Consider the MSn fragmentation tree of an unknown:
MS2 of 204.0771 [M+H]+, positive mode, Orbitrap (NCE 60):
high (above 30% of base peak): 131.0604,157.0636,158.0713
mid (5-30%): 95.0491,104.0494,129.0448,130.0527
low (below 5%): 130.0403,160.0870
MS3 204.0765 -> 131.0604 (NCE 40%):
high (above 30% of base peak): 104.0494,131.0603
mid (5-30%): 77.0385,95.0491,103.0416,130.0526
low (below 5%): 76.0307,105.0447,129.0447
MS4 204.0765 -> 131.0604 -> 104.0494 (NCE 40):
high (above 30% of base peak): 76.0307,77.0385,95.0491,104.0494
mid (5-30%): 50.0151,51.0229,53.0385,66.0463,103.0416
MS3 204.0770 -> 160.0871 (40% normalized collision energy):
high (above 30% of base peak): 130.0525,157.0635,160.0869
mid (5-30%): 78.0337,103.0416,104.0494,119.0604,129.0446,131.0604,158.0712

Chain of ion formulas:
C10H10N3O2+ -(C2H3NO2)-> C8H7N2+ -(CHN)-> C7H6N+
C10H10N3O2+ -(CO2)-> C9H10N3+
Q: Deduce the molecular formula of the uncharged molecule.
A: C10H9N3O2
Q: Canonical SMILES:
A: O=C(O)CNc1ncnc2ccccc12
